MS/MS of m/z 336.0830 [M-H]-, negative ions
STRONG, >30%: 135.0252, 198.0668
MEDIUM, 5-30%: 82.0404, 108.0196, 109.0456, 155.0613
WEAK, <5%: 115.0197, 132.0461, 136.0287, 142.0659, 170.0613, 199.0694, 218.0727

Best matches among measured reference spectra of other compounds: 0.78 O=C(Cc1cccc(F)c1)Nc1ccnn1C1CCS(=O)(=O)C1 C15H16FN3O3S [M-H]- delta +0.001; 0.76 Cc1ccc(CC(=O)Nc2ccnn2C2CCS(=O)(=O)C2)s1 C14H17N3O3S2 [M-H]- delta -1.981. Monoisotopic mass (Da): 337.0896. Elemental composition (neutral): C15H16FN3O3S. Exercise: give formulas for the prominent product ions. 198.0668 C11H8N3O-, 135.0252 C8H4FO-, 82.0404 C3H4N3-. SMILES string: c1cnn(C2CCS(=O)(=O)C2)c1NC(=O)Cc1ccccc1F. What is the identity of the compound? N-[1-(1,1-dioxo-1lambda6-thiolan-3-yl)-1H-pyrazol-5-yl]-2-(2-fluorophenyl)acetamide. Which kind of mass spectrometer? Bruker timsTOF Pro 2. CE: 40 eV. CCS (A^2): 174.4.
